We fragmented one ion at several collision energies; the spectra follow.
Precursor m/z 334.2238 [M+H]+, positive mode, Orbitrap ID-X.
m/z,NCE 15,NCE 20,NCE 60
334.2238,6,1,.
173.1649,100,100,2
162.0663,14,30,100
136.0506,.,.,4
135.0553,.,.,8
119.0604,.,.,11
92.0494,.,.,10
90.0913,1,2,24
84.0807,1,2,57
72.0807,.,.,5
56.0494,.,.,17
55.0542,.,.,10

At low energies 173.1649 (C9H21N2O+) dominates the spectrum; 162.0663 (C8H8N3O+) does so at high energies.
1. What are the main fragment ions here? 173.1649 C9H21N2O+; 162.0663 C8H8N3O+; 119.0604 C7H7N2+; 92.0494 C6H6N+; 90.0913 C4H12NO+; 84.0807 C5H10N+; 56.0494 C3H6N+
2. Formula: C17H27N5O2
3. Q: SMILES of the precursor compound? CN(CCCO)C1CCN(C(=O)Nc2ccc(C3CC3)nn2)CC1
4. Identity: N-(6-cyclopropylpyridazin-3-yl)-4-[(3-hydroxypropyl)(methyl)amino]piperidine-1-carboxamide
